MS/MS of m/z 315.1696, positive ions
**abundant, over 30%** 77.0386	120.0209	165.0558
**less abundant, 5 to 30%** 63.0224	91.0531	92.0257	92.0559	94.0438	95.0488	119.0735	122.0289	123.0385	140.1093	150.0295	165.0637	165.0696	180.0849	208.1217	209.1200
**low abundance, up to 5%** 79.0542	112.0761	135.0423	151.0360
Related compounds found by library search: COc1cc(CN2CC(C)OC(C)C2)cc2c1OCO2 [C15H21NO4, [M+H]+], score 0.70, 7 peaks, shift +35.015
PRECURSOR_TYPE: [M+H]+
Candidate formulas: C18H22N2O3 (-2.3 ppm), C11H19FN8O2 (+2.6 ppm), C16H21F3N2O (+5.5 ppm), C15H23FN2O4 (-5.9 ppm); 34 CHNOPSFCl formulas within 10 ppm
So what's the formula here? C18H22N2O3
Putative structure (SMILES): COc1cc(CNCc2cccc(N(C)C)c2)cc2c1OCO2
Which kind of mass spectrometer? Bruker timsTOF Pro 2
Energy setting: 60 eV
CCS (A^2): 182.0
